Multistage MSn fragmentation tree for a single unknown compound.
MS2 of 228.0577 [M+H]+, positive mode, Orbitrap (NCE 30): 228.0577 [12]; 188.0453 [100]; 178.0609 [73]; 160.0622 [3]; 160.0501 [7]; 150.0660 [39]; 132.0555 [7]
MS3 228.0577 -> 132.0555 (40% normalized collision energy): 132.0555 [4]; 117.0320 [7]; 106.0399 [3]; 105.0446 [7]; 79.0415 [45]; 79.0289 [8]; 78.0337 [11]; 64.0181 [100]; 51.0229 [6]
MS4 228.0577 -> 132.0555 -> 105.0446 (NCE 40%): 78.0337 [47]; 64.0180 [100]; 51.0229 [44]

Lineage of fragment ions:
C9H8F2N3O2+ -(C2H2F2O2)-> C7H6N3+ -(CHN)-> C6H5N2+
- Write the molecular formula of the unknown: C9H7F2N3O2
- Predicted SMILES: Cn1ncc2nc(C(F)F)c(C(=O)O)cc21
